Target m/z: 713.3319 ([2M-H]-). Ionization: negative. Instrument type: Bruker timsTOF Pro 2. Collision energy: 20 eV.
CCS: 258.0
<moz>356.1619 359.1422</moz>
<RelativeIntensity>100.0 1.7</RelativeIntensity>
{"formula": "C19H23N3O4"}
